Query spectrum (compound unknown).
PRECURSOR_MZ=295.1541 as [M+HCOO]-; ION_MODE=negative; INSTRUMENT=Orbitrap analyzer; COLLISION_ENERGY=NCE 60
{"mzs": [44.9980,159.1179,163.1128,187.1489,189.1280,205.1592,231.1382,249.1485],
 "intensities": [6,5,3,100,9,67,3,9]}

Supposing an [M+HCOO]- ion, M works out to 295.1541 - 44.9982 = 250.1559 Da.
Formula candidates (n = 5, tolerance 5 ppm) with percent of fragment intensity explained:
C9H23N4O2P +0.1 ppm, 100%
C8H19FN6O2 +2.2 ppm, 99%
C15H22O3 -4.0 ppm, 100%
Fragment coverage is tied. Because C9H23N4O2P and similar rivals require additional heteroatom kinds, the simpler C15H22O3 is chosen (-4.0 ppm; RDBE 5).
Working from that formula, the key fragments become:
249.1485 C15H21O3-, loss of formic acid from the adduct (CH2O2)
205.1592 C14H21O-, loss of C2H2O4
189.1280 C13H17O-, loss of C3H6O4
187.1489 C14H19-, loss of C2H4O5
44.9980 CHO2-, loss of C15H22O3
Bond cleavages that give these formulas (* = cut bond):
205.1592 *C1=CC2(O)CC(C)(C)CC23C(C)CCC13
187.1489 *C1=CC2(*)CC(C)(C)CC23C(C)CCC13
Assign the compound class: Prenol lipids / Sesquiterpenoids
Output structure CC1CCC2C(C(=O)O)=CC3(O)CC(C)(C)CC123, formula C15H22O3.
